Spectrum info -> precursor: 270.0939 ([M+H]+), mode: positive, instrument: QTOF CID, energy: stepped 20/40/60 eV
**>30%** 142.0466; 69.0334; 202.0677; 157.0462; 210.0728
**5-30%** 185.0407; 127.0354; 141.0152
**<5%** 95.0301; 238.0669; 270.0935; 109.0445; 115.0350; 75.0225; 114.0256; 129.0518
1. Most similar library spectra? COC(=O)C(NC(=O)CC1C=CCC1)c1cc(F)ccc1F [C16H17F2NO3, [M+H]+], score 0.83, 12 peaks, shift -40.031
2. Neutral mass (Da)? 269.0863
3. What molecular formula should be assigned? C13H13F2NO3
4. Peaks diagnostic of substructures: 109.0445 = fluorobenzyl
5. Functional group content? ester; amide; methoxy; benzene ring; aryl fluoride
6. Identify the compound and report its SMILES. COC(=O)C(NC(=O)C1CC1)c1cc(F)ccc1F
